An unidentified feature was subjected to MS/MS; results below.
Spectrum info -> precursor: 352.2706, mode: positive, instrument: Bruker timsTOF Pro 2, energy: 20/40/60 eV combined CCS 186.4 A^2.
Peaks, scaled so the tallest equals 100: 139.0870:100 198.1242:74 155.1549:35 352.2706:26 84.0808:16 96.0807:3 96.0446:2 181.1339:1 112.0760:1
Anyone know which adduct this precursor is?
[M+H]+
Fragment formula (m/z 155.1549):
C9H19N2+
Any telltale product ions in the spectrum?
84.0808 = tetrahydropyridinium (piperidine type)
Q: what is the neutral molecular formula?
C18H33N5O2
Structure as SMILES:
CNC(=O)CN1CCC(NC(=O)N2CCCC(N3CCCC3)C2)CC1
Which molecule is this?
N-{1-[(methylcarbamoyl)methyl]piperidin-4-yl}-3-(pyrrolidin-1-yl)piperidine-1-carboxamide
